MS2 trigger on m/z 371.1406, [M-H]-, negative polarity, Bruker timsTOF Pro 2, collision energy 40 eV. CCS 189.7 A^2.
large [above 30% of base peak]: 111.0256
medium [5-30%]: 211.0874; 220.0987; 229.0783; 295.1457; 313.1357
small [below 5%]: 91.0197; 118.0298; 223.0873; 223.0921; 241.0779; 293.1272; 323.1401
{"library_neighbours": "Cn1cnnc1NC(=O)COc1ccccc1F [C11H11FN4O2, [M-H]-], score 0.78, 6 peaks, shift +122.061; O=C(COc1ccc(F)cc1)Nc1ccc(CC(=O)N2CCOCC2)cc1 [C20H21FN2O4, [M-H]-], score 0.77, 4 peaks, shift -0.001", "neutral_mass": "372.1485", "formula": "C20H21FN2O4", "smiles": "O=C(COc1ccccc1F)Nc1cccc(C(=O)N2CCC(O)CC2)c1"}
